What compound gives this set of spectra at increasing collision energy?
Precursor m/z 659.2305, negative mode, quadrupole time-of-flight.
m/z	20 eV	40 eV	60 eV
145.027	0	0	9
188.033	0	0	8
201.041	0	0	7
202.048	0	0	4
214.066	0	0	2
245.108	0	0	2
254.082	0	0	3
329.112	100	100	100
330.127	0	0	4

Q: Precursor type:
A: [2M-H]-
Q: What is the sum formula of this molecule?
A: C15H17F3N2O3
Q: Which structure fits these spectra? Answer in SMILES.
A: CC1(NCC(=O)O)CCN(C(=O)c2cccc(C(F)(F)F)c2)C1
